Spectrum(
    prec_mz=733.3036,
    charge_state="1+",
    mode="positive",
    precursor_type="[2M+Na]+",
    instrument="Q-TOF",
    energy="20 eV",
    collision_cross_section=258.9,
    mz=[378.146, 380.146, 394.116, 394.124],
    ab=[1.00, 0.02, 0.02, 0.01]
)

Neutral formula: C16H25N3O4S
